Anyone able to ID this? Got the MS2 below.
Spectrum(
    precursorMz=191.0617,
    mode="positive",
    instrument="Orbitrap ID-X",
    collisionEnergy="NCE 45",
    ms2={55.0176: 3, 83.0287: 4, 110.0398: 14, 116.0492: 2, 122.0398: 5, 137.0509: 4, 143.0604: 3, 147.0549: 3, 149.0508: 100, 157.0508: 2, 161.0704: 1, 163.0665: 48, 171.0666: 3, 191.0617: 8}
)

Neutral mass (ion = [M+H-H2O]+): 191.0617 + 17.0033 = 208.0650 Da.
We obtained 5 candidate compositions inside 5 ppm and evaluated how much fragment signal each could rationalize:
C10H9FN2O2 +0.9 ppm, 96%
C11H13O2P -1.6 ppm, 81%
C12H13ClO -2.4 ppm, 0%
C7H10F2N2O3 -4.6 ppm, 11%
m/z 143.0604 fits C9H7N2+ from C10H9FN2O2 but has no sub-formula in C11H13O2P.
best_formula=C10H9FN2O2 ppm_error=+0.9 rdbe=7
Product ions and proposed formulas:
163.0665 C9H8FN2+, loss of carbon monoxide (CO)
149.0508 C8H6FN2+, loss of C2H2O
137.0509 C7H6FN2+, loss of C3H2O
Match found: C10H9FN2O2 / O=C(O)CCc1nc2c(F)cccc2[nH]1
